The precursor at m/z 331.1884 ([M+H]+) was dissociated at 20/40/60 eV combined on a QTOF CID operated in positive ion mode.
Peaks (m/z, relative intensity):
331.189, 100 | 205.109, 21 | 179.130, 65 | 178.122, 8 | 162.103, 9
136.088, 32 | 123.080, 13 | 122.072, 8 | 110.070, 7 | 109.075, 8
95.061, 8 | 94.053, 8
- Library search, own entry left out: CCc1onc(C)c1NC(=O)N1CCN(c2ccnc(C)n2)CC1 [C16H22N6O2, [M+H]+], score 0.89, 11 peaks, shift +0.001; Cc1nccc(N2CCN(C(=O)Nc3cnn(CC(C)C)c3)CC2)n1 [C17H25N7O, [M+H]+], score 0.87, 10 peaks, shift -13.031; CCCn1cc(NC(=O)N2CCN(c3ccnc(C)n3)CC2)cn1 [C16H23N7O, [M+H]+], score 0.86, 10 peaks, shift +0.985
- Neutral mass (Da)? 330.1804
- Based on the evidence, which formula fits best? C16H22N6O2
- Ion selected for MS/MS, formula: C16H23N6O2+
- The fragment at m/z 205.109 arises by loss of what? C6H10N2O
- SMILES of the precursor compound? CCc1noc(C)c1NC(=O)N1CCN(c2ccnc(C)n2)CC1
